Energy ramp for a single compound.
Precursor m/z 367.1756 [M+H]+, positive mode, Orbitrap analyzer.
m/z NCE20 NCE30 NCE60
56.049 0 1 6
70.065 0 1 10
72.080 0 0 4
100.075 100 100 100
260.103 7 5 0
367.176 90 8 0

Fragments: 100.075 C5H10NO+
Formula: C20H22N4O3
Smiles: O=C(NCc1ccccc1)Nc1ccc2onc(CN3CCOCC3)c2c1
